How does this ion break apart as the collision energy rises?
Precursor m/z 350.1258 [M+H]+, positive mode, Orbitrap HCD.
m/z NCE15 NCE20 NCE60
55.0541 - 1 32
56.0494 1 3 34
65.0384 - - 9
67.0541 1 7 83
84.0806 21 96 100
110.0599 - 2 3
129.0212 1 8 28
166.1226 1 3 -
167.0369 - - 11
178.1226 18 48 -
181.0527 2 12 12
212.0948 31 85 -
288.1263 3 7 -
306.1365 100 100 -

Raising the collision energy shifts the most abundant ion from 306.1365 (C16H21ClN3O+) to 84.0806 (C5H10N+).
1. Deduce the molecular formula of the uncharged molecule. C17H20ClN3O3
2. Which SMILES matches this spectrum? O=C(O)C1(C(=O)N2CCC(Nc3ncccc3Cl)CC2)CC=CC1
